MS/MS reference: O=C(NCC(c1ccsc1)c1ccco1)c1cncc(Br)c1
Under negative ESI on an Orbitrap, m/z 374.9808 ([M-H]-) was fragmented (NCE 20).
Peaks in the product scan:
198.9501,100;374.9797,44;163.0213,32;78.9182,18;41.9980,10;211.9580,6;218.0267,4;135.0266,2
